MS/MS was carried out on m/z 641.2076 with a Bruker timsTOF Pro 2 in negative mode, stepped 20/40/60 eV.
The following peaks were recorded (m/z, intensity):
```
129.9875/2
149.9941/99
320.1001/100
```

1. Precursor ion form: [2M-H]-
2. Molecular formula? C11H17F2N5O2S
3. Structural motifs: amide, urea
4. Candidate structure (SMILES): CC(NC(=O)Nc1nnc(C(F)F)s1)C(=O)NC(C)(C)C
